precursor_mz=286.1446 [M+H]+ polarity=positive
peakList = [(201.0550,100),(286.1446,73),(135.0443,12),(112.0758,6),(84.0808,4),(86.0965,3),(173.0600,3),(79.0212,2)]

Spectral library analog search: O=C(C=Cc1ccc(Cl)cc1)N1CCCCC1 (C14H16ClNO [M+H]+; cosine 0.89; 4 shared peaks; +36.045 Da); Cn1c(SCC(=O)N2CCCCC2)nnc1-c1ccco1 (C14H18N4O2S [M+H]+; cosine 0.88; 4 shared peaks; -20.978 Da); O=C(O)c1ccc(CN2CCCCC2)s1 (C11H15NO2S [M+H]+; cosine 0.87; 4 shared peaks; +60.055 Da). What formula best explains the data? C17H19NO3. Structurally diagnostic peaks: 84.0808 = tetrahydropyridinium (piperidine type). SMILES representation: O=C(C=CC=Cc1ccc2c(c1)OCO2)N1CCCCC1. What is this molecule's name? piperine. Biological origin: Piper nigrum, Piper longum, Piper retrofractum and others. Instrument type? Orbitrap ID-X. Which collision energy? 20% (normalized).
